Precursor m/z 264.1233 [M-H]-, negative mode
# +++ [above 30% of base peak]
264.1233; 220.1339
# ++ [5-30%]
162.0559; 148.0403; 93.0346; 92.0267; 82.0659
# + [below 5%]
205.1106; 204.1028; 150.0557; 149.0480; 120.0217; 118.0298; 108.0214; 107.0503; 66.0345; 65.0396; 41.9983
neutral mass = 265.1314
candidate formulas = C9H20ClN5O2 (+0.1 ppm), C8H20N5O3P (+0.8 ppm), C12H21F2NOS (-2.3 ppm), C7H16FN7O3 (+2.7 ppm), C14H19NO4 (-3.1 ppm); 6 CHNOPSFCl formulas within 5 ppm
formula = C14H19NO4
class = Amino acids, peptides, and analogues
groups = carboxylic acid; amide; methoxy; benzene ring
smiles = COc1ccc(C(=O)NC(CC(C)C)C(=O)O)cc1
instrument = Orbitrap ID-X, MSn scans merged into one pseudo-MS2
collision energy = NCE 20/30/40/60 merged
